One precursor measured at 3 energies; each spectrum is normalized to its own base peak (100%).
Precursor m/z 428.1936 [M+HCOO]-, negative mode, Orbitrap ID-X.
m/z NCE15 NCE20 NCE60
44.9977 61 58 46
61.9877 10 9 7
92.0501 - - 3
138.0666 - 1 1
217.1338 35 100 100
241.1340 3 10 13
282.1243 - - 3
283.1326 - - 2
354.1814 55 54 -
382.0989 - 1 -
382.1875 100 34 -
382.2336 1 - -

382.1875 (C20H24N5O3-) dominates at low energy and 217.1338 (C13H17N2O-) at high energy.
Formula: C20H25N5O3
SMILES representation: O=C(Nc1ccc(C(=O)N2CCCCCC2)cc1)c1cn(C2CCOC2)nn1
